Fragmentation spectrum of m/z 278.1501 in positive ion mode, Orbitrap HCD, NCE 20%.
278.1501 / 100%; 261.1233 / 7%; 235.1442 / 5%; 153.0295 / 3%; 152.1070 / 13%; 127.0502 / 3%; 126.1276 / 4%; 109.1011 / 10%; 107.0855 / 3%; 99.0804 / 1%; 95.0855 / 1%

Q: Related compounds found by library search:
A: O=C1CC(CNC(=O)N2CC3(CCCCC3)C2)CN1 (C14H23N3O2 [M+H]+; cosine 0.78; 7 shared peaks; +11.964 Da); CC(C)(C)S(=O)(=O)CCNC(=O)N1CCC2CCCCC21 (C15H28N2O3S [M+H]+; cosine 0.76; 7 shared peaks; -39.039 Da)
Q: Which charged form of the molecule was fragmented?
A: [M+H]+
Q: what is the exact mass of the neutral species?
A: 277.1426
Q: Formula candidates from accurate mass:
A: C14H19N3O3 (+0.7 ppm), C11H20FN3O4 (-3.5 ppm), C8H20N7O2P (+4.4 ppm); 5 CHNOPSFCl formulas within 5 ppm
Q: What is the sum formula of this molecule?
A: C14H19N3O3
Q: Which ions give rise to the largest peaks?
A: 261.1233 C14H17N2O3+, 152.1070 C9H14NO+, 126.1276 C8H16N+, 109.1011 C8H13+
Q: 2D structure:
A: CC1(C)CC2CN(C(=O)Cc3cc(=O)[nH]c(=O)[nH]3)CC21
